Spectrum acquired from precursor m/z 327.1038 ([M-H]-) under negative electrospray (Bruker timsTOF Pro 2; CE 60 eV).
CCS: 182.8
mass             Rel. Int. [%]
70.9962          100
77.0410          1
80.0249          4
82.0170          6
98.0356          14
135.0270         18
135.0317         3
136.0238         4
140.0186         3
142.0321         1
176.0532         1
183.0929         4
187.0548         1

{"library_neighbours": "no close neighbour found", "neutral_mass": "328.1106", "formula": "C15H16N6OS", "groups": "amide, benzene ring, thiazole", "name": "N-[1-(4-methyl-2-phenyl-1,3-thiazol-5-yl)ethyl]-2-(1H-1,2,3,4-tetrazol-1-yl)acetamide", "smiles": "Cc1nc(-c2ccccc2)sc1C(C)NC(=O)Cn1cnnn1"}
